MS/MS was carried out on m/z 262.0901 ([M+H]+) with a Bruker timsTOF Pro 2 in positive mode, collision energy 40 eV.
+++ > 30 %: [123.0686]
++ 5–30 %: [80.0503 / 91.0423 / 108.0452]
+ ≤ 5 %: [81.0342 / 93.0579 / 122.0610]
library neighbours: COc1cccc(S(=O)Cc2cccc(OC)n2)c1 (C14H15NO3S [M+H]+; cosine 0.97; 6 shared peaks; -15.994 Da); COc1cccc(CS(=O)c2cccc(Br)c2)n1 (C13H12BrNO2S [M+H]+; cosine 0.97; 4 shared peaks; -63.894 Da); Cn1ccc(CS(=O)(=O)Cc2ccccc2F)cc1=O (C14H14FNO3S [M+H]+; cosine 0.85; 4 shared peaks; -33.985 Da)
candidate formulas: C14H15NO2S (+1.8 ppm), C9H16ClN5S (+5.1 ppm), C7H18ClFN3O2P (+7.3 ppm), C10H15NO7 (-7.8 ppm), C6H11F4N5O2 (-7.9 ppm); 20 CHNOPSFCl formulas within 10 ppm
formula: C14H15NO2S
fragments: 123.0686 C7H9NO+; 108.0452 C6H6NO+; 91.0423 C6H5N+; 80.0503 C5H6N+
rdbe: 8
groups: methoxy, benzene ring, pyridine
smiles: COc1cccc(CS(=O)c2ccc(C)cc2)n1
